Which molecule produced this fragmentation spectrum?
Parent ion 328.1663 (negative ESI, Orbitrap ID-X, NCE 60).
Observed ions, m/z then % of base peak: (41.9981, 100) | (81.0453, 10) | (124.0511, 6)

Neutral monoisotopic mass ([M-H]-): 328.1663 + 1.0073 = 329.1736 Da
Candidates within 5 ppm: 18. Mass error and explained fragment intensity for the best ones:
C18H23N3O3 -1.1 ppm, 100%
C13H24ClN7O +1.5 ppm, 100%
C12H24N7O2P +2.0 ppm, 100%
C11H23N9OS -3.2 ppm, 100%
C11H20FN9O2 +3.6 ppm, 100%
Result: C18H23N3O3 (-1.1 ppm, RDBE 9). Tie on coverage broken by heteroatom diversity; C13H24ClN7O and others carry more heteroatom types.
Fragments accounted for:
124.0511 C5H6N3O-, loss of C13H16O2
81.0453 C4H5N2-, loss of C14H17NO3
41.9981 CNO-, loss of C17H22N2O2; cyanate
Here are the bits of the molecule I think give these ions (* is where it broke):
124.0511 *NC(=O)c1cnn(*)c1C
81.0453 *c1cnn(*)c1C
Output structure Cc1c(C(=O)NCC(C(=O)O)c2ccccc2)cnn1C(C)(C)C, formula C18H23N3O3.
Alternative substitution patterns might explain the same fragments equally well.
